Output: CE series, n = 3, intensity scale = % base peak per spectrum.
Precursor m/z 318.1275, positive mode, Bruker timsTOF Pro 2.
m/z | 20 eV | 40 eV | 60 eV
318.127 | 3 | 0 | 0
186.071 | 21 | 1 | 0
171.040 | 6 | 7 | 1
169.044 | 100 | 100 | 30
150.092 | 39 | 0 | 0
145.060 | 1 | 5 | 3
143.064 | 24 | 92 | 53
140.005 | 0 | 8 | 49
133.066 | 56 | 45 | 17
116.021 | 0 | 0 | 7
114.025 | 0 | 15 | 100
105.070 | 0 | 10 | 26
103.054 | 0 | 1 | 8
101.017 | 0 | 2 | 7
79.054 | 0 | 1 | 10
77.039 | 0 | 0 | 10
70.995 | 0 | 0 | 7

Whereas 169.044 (C7H9N2OS+) is the most intense fragment under gentle conditions, 114.025 (C4H6N2S+) prevails under harsh ones.
1. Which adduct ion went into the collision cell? [M+H]+
2. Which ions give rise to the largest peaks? 186.071 C7H12N3OS+, 169.044 C7H9N2OS+, 150.092 C9H12NO+, 143.064 C6H11N2S+, 140.005 C5H4N2OS+, 133.066 C9H9O+, 114.025 C4H6N2S+, 105.070 C8H9+
3. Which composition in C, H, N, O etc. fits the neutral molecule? C16H19N3O2S
4. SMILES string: CCCc1csc(NC(=O)NC2c3ccccc3CC2O)n1
